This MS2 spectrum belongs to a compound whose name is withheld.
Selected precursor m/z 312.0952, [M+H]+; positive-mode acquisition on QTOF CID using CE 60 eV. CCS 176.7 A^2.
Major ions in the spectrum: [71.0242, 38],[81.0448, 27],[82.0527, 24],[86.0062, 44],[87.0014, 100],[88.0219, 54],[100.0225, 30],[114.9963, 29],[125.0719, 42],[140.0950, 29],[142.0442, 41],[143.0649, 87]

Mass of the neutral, [M+H]+ basis: 312.0952 - 1.0073 = 311.0879 Da
For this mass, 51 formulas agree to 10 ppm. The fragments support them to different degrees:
C12H17N5OS2 +1.5 ppm, 100%
C9H18FN5O2S2 -2.2 ppm, 100%
C10H22N3O2PS2 -3.8 ppm, 100%
Equal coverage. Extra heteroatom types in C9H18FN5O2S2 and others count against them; C12H17N5OS2 stands (+1.5 ppm, RDBE 7).
Product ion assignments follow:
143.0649 C6H11N2S+, loss of C6H7N3OS
142.0442 C5H8N3S+, loss of C7H10N2OS
125.0719 C6H9N2O+, loss of C6H9N3S2
87.0014 C2H3N2S+, loss of C10H15N3OS
71.0242 C2H3N2O+, loss of C10H15N3S2
Formula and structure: C12H17N5OS2; CC(C)(C)c1nnc(CSc2nnc(NC3CC3)s2)o1
